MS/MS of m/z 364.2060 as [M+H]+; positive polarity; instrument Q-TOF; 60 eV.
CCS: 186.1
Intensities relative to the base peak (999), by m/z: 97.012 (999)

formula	C19H29N3O2S
groups	tertiary amine; urea; piperidine; morpholine; thiophene
smiles	O=C(NCC1CCN(Cc2cccs2)CC1)N1CCOCC1C1CC1
